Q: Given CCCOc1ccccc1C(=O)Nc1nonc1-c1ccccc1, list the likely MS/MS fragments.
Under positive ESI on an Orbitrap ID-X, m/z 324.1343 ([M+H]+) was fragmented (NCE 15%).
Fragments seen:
163.075 <100>(C10H11O2+) 119.049 <10>(C8H7O+) 135.080 <8>(C9H11O+) 324.133 <6>(C18H18N3O3+) 107.049 <6>(C7H7O+) 121.028 <4>(C7H5O2+) 282.087 <2>(C15H12N3O3+)
